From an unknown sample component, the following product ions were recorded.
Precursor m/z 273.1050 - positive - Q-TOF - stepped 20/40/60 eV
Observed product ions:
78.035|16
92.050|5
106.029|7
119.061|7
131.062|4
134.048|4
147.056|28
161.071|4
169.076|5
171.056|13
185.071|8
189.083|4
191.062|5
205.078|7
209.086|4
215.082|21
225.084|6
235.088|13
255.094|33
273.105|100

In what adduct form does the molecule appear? [M+H]+. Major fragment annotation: 255.094 C12H13F2N2O2+; 185.071 C11H9N2O+; 147.056 C8H7N2O+; 119.061 C7H7N2+; 106.029 C6H4NO+. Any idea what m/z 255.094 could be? C12H13F2N2O2+. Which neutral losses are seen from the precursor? H2O (water) to 255.094. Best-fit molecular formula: C12H14F2N2O3. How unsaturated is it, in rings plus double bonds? 6. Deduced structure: C1CN(c2ncccc2C(=O)O)CC(C)(C(F)F)O1.
